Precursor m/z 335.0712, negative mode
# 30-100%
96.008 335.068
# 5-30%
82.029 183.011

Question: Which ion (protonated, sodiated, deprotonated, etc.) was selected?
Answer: [M-H]-
Question: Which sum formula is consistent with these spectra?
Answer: C15H16N2O5S
Question: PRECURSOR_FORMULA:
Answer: C15H15N2O5S-
Question: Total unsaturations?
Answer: 9
Question: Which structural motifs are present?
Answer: imide; ketone; sulfonamide; benzene ring
Question: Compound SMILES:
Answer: CC(=O)c1cccc(S(=O)(=O)N2CC(N3C(=O)CCC3=O)C2)c1
Question: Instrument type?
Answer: Orbitrap ID-X
Question: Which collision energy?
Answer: NCE 20%
